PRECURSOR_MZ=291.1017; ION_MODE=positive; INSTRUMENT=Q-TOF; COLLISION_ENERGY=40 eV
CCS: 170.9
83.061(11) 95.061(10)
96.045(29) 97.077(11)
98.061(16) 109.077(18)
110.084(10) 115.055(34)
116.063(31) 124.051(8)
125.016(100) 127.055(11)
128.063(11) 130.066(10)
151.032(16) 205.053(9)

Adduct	[M+H]+
Neutral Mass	290.0934
Formula	C14H15ClN4O
Precursor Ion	C14H16ClN4O+
Diagnostic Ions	125.016 = chlorobenzyl
Groups	amide, benzene ring, aryl chloride
Smiles	Cc1c(C(=O)N2CC(c3cccc(Cl)c3)C2)nnn1C
